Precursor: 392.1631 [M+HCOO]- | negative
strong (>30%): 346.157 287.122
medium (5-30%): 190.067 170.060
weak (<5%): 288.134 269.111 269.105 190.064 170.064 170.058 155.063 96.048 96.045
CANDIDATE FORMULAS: C18H22FN3O3 (+1.1 ppm), C12H23FN7O2P (+4.1 ppm), C14H28ClF2NO4 (-7.5 ppm); 48 CHNOPSFCl formulas within 10 ppm
FORMULA: C18H22FN3O3
FRAGMENTS: 346.157 C18H21FN3O3-; 287.122 C16H16FN2O2-; 170.060 C11H8NO-
NEUTRAL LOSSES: CH2O2 (formic acid from the adduct) to 346.157
SMILES: c1(COC)cc(N2CCCC(O)(CC(N)=O)C2)c2cc(F)ccc2n1
INSTRUMENT: Bruker timsTOF Pro 2
COLLISION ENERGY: stepped 20/40/60 eV
CCS: 192.8
